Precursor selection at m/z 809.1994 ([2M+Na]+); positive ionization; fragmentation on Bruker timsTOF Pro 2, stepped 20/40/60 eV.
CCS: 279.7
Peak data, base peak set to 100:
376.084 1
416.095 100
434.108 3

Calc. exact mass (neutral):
393.1049
What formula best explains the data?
C17H14F3N5O3
